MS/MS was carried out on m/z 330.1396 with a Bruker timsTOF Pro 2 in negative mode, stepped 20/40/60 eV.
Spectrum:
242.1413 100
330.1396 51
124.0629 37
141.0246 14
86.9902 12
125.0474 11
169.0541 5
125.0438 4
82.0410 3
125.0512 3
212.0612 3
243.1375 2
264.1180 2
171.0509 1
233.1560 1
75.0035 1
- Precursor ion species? [M-H]-
- Identify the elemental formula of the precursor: C16H20N5OS-
- MolecularFormula: C16H21N5OS
- Please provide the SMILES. CC(Sc1nc(N)cc(N)n1)C(=O)NCC(C)c1ccccc1
